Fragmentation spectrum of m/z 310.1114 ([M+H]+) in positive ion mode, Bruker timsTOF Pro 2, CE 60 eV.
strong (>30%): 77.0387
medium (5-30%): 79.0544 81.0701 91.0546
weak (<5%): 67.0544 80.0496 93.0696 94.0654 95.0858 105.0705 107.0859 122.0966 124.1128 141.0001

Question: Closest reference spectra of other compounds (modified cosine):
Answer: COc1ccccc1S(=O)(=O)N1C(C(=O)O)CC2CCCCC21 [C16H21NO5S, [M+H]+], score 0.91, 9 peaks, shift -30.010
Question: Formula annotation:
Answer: C15H19NO4S
Question: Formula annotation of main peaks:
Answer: 124.1128 C8H14N+, 91.0546 C7H7+, 81.0701 C6H9+, 79.0544 C6H7+, 77.0387 C6H5+
Question: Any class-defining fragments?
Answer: 77.0387 = phenyl
Question: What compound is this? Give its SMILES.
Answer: O=C(O)C1CC2CCCCC2N1S(=O)(=O)c1ccccc1
